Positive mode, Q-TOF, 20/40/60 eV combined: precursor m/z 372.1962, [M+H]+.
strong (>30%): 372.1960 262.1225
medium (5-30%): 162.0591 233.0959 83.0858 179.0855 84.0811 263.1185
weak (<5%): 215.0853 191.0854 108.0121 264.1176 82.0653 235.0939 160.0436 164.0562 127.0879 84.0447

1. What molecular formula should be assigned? C17H29N3O4S
2. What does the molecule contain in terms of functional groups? amide; sulfonamide; pyrrolidine
3. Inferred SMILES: C1C(C(=O)NCC2CCN(S(C)(=O)=O)C2)CN1C(=O)C1CCCCC1
